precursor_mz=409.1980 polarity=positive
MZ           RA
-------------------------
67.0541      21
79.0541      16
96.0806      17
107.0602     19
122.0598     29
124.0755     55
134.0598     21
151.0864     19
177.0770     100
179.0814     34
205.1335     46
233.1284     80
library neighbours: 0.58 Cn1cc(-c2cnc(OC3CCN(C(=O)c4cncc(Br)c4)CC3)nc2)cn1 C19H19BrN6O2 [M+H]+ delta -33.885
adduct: [M+H]+
formula: C21H24N6O3
smiles: C1CC(Oc2ncc(-c3cnn(C)c3)cn2)CCN1C(=O)c1noc2c1CCCC2
instrument: Orbitrap ID-X, MSn scans merged into one pseudo-MS2
collision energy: merged NCE 15/20/30/40/60
